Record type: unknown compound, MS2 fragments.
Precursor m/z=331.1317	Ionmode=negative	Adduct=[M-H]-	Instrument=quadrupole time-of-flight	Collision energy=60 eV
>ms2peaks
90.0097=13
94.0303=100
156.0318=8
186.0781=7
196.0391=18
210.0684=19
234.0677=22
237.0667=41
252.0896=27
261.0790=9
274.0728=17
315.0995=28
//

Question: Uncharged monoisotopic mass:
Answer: 332.1386
Question: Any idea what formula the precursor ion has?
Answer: C18H15N6O-
Question: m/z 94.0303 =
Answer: C5H4NO-
Question: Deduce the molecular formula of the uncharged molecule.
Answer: C18H16N6O
Question: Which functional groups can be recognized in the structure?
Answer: aniline nitrogen; benzene ring; pyridine; pyrazole; pyrimidine
Question: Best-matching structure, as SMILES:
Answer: Cc1nc(Nc2cccc(Oc3ccccn3)c2)c2cnn(C)c2n1
